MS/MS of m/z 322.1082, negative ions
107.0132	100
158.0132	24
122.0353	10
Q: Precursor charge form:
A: [M-H]-
Q: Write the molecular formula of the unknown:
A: C14H18ClN5O2
Q: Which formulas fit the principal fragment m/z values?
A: 158.0132 C5H5ClN3O-; 122.0353 C5H4N3O-
Q: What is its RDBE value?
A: 8
Q: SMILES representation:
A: COc1ncc(Cl)c(NCC2CCOC2c2ccnn2C)n1
Q: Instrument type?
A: Bruker timsTOF Pro 2
Q: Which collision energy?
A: 60 eV
Q: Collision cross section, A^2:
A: 173.0
